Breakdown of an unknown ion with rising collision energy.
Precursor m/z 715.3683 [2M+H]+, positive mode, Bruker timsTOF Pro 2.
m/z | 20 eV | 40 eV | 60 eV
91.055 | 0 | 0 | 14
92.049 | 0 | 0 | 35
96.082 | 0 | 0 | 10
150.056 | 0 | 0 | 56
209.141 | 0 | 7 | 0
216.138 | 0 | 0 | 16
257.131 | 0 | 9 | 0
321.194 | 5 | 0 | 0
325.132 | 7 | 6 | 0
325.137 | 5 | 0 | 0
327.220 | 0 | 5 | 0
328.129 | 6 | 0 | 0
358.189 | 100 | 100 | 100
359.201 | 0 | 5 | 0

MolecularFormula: C18H23N5O3
Predicted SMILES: COc1cncc(C(=O)N2CCC(c3cc(O)nc(N(C)C)n3)C2)c1C
What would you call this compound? 2-(dimethylamino)-6-[1-(5-methoxy-4-methylpyridine-3-carbonyl)pyrrolidin-3-yl]pyrimidin-4-ol
